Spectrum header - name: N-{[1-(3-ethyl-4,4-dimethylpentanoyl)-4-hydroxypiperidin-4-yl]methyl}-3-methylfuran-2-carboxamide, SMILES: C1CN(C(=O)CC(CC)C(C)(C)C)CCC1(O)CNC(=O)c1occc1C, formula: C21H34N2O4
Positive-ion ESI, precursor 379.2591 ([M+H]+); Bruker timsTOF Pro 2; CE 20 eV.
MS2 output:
96.0810(4) 192.1024(13) 221.1291(100) 239.1397(16) 361.2493(33) 379.2596(27)
